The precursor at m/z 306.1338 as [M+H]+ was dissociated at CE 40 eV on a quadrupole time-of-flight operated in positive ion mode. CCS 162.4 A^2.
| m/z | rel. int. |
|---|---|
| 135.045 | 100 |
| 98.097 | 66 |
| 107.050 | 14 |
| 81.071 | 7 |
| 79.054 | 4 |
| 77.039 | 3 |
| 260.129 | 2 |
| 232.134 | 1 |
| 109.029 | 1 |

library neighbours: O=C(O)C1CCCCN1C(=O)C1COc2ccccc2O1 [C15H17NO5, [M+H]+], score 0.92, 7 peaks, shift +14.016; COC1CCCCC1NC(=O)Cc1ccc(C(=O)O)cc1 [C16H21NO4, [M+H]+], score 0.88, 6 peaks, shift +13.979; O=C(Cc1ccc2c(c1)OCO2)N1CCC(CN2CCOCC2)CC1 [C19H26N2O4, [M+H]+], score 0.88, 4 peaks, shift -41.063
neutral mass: 305.1263
formula: C16H19NO5
fragments: 135.045 C8H7O2+; 107.050 C7H7O+; 98.097 C6H12N+
diagnostic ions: 77.039 = phenyl
smiles: O=C(NC1(C(=O)O)CCCCC1)C1COc2ccccc2O1
